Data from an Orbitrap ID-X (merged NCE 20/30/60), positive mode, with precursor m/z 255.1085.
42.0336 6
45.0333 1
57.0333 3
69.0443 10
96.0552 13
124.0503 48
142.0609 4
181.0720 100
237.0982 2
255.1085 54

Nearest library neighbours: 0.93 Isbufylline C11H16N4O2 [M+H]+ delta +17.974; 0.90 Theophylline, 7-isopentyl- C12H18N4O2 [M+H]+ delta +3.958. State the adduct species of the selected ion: [M+H]+. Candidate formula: C10H14N4O4. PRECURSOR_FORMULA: C10H15N4O4+. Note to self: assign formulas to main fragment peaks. 181.0720 C7H9N4O2+. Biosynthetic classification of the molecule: Alkaloids > Pseudoalkaloids. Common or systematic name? dyphylline. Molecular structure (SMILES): Cn1c(=O)c2c(ncn2CC(O)CO)n(C)c1=O.
